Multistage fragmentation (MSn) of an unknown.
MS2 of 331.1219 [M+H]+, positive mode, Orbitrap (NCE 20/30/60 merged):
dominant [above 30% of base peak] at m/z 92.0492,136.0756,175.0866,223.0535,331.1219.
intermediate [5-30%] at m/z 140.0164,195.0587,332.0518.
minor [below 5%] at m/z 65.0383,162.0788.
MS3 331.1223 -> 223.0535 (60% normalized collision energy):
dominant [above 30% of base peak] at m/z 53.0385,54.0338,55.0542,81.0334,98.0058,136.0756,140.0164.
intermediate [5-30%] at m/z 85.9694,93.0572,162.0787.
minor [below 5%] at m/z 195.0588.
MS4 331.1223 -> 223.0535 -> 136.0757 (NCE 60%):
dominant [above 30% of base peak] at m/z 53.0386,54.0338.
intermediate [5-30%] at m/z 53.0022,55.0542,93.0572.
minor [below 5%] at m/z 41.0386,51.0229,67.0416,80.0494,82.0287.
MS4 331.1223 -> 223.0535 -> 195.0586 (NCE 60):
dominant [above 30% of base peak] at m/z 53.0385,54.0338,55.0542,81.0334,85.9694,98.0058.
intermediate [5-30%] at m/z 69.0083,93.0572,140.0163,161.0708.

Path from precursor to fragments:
C16H19N4O2S+ -(C6H8N2)-> C10H11N2O2S+ -(CO)-> C9H11N2OS+
- Formula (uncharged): C16H18N4O2S
- Structure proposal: C(C)c1cc(=O)n2c(n1)SCC2CC(=O)NCc1ccncc1
